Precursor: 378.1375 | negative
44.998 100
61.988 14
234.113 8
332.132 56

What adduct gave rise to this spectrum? [M+HCOO]-
Provide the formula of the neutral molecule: C18H23NO3S
Annotated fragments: 332.132 C18H22NO3S-; 234.113 C13H16NO3-
Losses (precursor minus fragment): CH2O2 (formic acid from the adduct) to 332.132
What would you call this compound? N-{2-hydroxy-2-[(thiophen-3-yl)methyl]propyl}-4-(propan-2-yloxy)benzamide
Compound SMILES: CC(C)Oc1ccc(C(=O)NCC(C)(O)Cc2ccsc2)cc1
Which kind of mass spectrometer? Orbitrap ID-X
CE: NCE 15
